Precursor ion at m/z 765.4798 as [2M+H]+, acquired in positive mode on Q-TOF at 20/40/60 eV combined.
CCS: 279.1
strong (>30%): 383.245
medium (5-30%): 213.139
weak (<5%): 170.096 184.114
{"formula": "C22H30N4O2", "precursor_ion": "C44H61N8O4+", "groups": "amide, tertiary amine, benzene ring, indole, piperidine", "smiles": "CC(=O)NC1CCCN(C(=O)CN2CCC(c3c[nH]c4ccccc34)CC2)C1"}
